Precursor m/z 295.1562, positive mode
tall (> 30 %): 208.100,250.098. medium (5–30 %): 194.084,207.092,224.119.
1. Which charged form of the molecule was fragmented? [M+H]+
2. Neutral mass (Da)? 294.1481
3. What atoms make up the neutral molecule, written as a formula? C17H18N4O
4. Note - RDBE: 11
5. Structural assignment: CCNC(=O)NCc1ccc(-n2cnc3ccccc32)cc1
6. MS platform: Bruker timsTOF Pro 2
7. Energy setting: 40 eV
